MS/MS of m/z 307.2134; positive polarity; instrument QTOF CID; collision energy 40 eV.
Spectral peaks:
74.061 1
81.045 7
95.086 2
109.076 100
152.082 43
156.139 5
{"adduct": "[M+H]+", "formula": "C16H26N4O2", "smiles": "CCn1ccnc1CNC(=O)N1CCOCC(C2CCC2)C1"}
